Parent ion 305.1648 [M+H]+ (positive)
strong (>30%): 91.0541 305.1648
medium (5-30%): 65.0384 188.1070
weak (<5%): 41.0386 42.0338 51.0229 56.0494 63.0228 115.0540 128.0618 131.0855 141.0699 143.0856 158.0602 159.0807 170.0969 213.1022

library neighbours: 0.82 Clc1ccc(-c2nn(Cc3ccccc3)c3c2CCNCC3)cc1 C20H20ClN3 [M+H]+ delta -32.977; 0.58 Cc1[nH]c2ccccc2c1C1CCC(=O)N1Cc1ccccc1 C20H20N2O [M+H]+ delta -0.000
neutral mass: 304.1576
candidate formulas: C20H20N2O (-0.1 ppm), C12H21F5N2O (+0.4 ppm), C7H19F3N8O2 (-2.6 ppm), C9H23ClF2N6O (-4.8 ppm); 12 CHNOPSFCl formulas within 5 ppm
formula: C20H20N2O
precursor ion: C20H21N2O+
fragments: 188.1070 C12H14NO+; 91.0541 C7H7+; 65.0384 C5H5+
smiles: N#CC1OC2(CCN(Cc3ccccc3)CC2)c2ccccc21
instrument: Orbitrap ID-X, MSn scans merged into one pseudo-MS2
collision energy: NCE 20/40/45/60 merged
